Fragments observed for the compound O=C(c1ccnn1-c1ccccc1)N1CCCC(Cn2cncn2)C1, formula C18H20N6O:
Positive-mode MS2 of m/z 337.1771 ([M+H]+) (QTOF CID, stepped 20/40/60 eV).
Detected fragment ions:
171.0561:100 [C10H7N2O+],
337.1776:38 [C18H21N6O+],
116.0503:19,
268.1449:19 [C16H18N3O+],
193.1091:6 [C9H13N4O+],
89.0389:6,
144.0453:5,
145.0414:5 [C8H5N2O+],
142.0534:5 [C9H6N2+],
130.0294:3,
143.0604:3 [C9H7N2+],
77.0388:3 [C6H5+],
153.0455:2 [C10H5N2+]
CCS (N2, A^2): 176.4
